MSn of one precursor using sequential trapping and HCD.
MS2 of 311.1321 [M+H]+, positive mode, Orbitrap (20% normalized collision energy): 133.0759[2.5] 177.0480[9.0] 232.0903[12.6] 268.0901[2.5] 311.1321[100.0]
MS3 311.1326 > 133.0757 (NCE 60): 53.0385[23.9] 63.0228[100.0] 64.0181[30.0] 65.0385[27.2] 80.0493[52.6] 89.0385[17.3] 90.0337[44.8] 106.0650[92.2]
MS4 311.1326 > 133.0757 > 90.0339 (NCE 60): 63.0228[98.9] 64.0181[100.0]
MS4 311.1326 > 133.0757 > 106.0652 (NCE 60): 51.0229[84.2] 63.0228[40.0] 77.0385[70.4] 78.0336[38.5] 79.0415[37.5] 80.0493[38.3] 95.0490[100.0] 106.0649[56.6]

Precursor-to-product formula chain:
C17H19N4S+ -(C9H10N2S)-> C8H9N2+ -(C2H5N)-> C6H4N+
C17H19N4S+ -(C9H10N2S)-> C8H9N2+ -(CHN)-> C7H8N+
Q: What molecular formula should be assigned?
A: C17H18N4S
Q: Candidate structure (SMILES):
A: c1ccc2c(N3CCN(Cc4ccncc4)CC3)nsc2c1
